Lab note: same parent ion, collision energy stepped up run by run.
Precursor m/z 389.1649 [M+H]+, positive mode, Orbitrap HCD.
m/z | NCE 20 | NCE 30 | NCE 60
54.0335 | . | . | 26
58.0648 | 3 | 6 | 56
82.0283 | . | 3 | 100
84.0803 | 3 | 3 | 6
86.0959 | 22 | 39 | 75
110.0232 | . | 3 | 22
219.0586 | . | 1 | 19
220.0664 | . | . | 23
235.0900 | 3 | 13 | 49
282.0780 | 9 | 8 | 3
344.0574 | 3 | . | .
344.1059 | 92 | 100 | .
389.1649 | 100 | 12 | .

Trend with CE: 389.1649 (C19H25N4O3S+) dominant early, 82.0283 (C4H4NO+) dominant late.
fragments	344.1059 C17H18N3O3S+; 235.0900 C12H15N2OS+; 220.0664 C11H12N2OS+; 219.0586 C11H11N2OS+; 110.0232 C5H4NO2+; 86.0959 C5H12N+; 82.0283 C4H4NO+; 58.0648 C3H8N+
formula	C19H24N4O3S
smiles	COc1ccc(C)c2sc(N(CCCN(C)C)C(=O)c3cc(C)no3)nc12
